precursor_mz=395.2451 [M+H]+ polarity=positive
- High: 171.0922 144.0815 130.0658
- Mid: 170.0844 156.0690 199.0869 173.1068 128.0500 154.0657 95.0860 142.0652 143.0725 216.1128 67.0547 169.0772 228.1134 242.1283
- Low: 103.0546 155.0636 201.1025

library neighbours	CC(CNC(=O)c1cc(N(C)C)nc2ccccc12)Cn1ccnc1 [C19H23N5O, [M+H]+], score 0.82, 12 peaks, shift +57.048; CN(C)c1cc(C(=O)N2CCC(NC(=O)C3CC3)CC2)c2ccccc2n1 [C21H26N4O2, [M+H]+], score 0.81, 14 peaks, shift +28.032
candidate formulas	C23H30N4O2 (+2.4 ppm), C15H31F5N4O2 (+2.8 ppm), C18H36FN2O4P (-4.7 ppm), C16H27FN10O (+6.3 ppm); 46 CHNOPSFCl formulas within 10 ppm
formula	C23H30N4O2
fragments	199.0869 C12H11N2O+, 173.1068 C11H13N2+, 171.0922 C11H11N2+, 170.0844 C11H10N2+, 156.0690 C10H8N2+, 154.0657 C11H8N+, 130.0658 C9H8N+, 128.0500 C9H6N+
rdbe	11
smiles	C12(CCCCC1)CN(C(=O)c1cc(N(C)C)nc3ccccc13)CCN2C(C)=O
instrument	Bruker timsTOF Pro 2
collision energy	60 eV
ccs	197.0
